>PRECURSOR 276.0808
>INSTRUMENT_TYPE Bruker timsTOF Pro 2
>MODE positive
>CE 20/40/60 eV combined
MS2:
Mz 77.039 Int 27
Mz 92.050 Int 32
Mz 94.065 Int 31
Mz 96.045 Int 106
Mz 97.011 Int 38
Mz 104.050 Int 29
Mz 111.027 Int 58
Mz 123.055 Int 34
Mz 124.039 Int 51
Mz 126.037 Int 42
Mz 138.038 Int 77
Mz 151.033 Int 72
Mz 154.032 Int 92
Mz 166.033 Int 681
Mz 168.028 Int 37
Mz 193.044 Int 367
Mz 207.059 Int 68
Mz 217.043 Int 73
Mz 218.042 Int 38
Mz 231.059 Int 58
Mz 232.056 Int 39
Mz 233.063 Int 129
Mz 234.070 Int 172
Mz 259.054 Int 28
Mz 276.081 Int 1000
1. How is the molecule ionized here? [M+H]+
2. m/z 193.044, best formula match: C9H9N2OS+
3. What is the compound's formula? C13H13N3O2S
4. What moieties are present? thiophene; pyrimidine
5. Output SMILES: Cc1cc(Cc2nc3sc(C)c(C)c3c(=O)[nH]2)no1
6. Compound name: 5,6-dimethyl-2-[(5-methyl-1,2-oxazol-3-yl)methyl]-3H,4H-thieno[2,3-d]pyrimidin-4-one
